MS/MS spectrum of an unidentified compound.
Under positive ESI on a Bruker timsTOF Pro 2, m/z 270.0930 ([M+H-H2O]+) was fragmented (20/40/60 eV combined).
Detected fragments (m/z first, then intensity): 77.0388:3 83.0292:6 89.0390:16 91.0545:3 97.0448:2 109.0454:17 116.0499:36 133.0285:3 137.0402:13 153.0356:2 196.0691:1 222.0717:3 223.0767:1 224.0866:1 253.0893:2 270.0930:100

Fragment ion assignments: 116.0499 C8H6N+; 109.0454 C7H6F+; 89.0390 C7H5+. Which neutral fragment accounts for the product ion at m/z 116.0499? C8H7FO2. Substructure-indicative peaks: 109.0454 = fluorobenzyl, 91.0545 = benzyl/tropylium, 77.0388 = phenyl. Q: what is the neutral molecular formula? C16H14FNO3. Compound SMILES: N#Cc1ccccc1COc1c(CO)cc(F)cc1CO. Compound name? 2-{[4-fluoro-2,6-bis(hydroxymethyl)phenoxy]methyl}benzonitrile.
